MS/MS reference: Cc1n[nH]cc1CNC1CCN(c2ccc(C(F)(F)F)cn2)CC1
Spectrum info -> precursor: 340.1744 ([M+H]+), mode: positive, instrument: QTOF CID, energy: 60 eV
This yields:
strong (>30%): 175.049 95.061 201.064
medium (5-30%): 146.022 229.095 148.038
weak (<5%): 173.032 214.072 187.048 200.056 181.058 164.032 199.048 126.016 68.051 163.049
